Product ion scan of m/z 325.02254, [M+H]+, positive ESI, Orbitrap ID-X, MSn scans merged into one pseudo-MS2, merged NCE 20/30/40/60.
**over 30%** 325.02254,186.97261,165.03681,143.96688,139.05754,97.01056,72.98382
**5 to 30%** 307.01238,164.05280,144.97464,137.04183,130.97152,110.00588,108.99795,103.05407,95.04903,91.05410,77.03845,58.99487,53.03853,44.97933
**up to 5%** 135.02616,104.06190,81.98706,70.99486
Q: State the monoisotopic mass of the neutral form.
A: 324.0158
Q: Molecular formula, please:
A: C14H13ClN2OS2
Q: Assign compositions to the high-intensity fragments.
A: 165.03681 C9H9OS+, 139.05754 C8H11S+, 97.01056 C5H5S+
Q: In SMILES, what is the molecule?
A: O=C(NN=Cc1ccc(Cl)s1)c1csc2c1CCCC2
